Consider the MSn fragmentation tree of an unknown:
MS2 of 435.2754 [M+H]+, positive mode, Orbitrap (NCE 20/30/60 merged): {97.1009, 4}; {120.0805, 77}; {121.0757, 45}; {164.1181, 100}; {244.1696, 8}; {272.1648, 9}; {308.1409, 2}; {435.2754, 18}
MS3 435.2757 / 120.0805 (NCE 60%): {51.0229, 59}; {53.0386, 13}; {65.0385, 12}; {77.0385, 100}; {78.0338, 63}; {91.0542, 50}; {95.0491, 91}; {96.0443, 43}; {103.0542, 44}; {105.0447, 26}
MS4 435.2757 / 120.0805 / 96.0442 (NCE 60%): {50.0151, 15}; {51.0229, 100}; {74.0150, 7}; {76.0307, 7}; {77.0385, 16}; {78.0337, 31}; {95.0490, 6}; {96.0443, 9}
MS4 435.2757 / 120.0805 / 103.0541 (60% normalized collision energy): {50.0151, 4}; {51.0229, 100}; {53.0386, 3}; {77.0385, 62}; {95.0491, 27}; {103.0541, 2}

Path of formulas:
C26H35N4O2+, minus C18H25N3O2 gives C8H10N+, minus H3N gives C8H7+
- From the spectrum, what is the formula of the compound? C26H34N4O2
- Output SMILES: O=C(CC1CCCCC1)NC(Cc1ccccc1)C(=O)N1CCN(c2ccccn2)CC1
- Library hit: 2-CYCLOHEXYL-N-{1-OXO-3-PHENYL-1-[4-(PYRIDIN-2-YL)PIPERAZIN-1-YL]PROPAN-2-YL}ACETAMIDE
